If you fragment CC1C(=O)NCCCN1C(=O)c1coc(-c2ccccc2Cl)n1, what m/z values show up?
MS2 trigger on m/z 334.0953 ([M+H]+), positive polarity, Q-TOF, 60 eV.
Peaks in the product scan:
ions = {123.0003: 12, 150.0111: (100, "C8H5ClN+"), 178.0061: (22, "C9H5ClNO+"), 205.0174: (9, "C10H6ClN2O+"), 206.0010: (26, "C10H5ClNO2+")}
